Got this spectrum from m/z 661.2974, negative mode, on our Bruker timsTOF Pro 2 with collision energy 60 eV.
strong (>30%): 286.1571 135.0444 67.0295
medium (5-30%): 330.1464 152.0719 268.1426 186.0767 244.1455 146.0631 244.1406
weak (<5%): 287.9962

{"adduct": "[2M-H]-", "formula": "C17H21N3O4", "groups": "carboxylic acid; amide; piperidine; furan; pyrazole", "name": "1-[1-(2,4,5-trimethylfuran-3-carbonyl)piperidin-4-yl]-1H-pyrazole-4-carboxylic acid", "smiles": "Cc1oc(C)c(C(=O)N2CCC(n3cc(C(=O)O)cn3)CC2)c1C"}
